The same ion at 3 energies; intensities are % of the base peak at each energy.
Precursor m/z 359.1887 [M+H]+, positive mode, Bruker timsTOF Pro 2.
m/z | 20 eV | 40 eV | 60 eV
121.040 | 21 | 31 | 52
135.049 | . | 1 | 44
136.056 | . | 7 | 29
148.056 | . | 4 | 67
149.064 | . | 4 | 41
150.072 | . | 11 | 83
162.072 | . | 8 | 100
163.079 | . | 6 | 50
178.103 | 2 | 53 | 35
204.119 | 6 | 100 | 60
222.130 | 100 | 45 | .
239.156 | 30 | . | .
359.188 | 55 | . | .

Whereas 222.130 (C13H17FNO+) is the most intense fragment under gentle conditions, 162.072 (C10H9FN+) prevails under harsh ones.
Which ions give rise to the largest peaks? 239.156 C13H20FN2O+; 222.130 C13H17FNO+; 204.119 C13H15FN+; 178.103 C11H13FN+; 163.079 C10H10FN+; 162.072 C10H9FN+; 150.072 C9H9FN+; 149.064 C9H8FN+. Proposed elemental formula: C19H23FN4O2. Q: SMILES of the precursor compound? CC(NC(=O)Nc1cccnc1)c1cc(F)ccc1N1CCC(O)CC1.
